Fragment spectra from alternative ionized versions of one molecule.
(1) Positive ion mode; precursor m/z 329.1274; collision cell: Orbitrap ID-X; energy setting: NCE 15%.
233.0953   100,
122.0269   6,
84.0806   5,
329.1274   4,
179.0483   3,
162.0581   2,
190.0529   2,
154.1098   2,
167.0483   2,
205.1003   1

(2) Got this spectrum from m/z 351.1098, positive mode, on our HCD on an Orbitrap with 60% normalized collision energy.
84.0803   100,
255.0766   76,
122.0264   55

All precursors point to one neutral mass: 328.1201 from 329.1274 as [M+H]+, 328.1206 from 351.1098 as [M+Na]+.
{"formula": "C13H20N4O4S", "fragments": "from the [M+Na]+ precursor, 255.0766 C9H16N2NaO3S+, 122.0264 C3H8NO2S+, 84.0803 C5H10N+", "smiles": "CN(CC(=O)N1CCCC(Oc2cccnn2)C1)S(C)(=O)=O"}
